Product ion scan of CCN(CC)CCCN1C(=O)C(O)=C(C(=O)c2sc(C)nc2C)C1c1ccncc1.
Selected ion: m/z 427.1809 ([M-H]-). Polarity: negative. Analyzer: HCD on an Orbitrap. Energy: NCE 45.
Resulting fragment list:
```text
> 271.053   8
> 243.058   26
> 230.026   6
> 227.063   8
> 215.063   18
> 209.070   30
> 202.032   17
> 201.048   12
> 185.070   6
> 181.076   20
> 174.037   20
> 164.016   100
> 160.021   21
> 131.037   40
> 112.022   19
> 70.995   20
```
